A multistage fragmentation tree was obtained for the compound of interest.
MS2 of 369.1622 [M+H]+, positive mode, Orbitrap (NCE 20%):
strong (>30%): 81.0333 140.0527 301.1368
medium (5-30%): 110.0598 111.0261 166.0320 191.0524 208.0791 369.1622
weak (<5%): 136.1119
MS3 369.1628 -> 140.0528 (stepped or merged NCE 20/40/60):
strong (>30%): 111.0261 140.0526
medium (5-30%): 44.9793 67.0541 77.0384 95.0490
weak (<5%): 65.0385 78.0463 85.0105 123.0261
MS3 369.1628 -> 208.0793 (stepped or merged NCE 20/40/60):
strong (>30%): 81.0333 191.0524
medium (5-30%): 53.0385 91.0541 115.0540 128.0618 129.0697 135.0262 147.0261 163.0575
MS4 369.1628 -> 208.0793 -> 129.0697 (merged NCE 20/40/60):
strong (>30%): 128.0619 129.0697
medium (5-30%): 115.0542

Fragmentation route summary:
C21H25N2O2S+ -(C14H15NO2)-> C7H10NS+
C21H25N2O2S+ -(C10H11NO)-> C11H14NOS+
{"formula": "C21H24N2O2S", "smiles": "O=C(NCCCc1ccccc1)N(CCc1cccs1)Cc1ccco1"}
